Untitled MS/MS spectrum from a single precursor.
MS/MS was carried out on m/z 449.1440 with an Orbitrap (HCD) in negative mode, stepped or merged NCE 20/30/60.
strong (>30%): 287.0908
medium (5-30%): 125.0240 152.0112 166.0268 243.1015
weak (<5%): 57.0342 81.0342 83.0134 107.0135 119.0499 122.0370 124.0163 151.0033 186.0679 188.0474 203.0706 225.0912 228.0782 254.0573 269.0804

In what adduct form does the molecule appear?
[M-H]-
What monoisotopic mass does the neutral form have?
450.1526
Molecular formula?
C22H26O10
Which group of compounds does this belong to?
Flavonoids / Flavonoid glycosides
Exam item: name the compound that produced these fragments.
Asebotin
Translate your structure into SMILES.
COc1cc(O)c(C(=O)CCc2ccc(O)cc2)c(OC2OC(CO)C(O)C(O)C2O)c1
Organism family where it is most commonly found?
Ericaceae
